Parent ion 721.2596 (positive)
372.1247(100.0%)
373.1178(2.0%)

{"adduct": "[2M+Na]+", "formula": "C16H17F2N5O2", "precursor_ion": "C32H34F4N10NaO4+", "instrument": "Bruker timsTOF Pro 2", "collision_energy": "20 eV", "ccs": "249.1"}
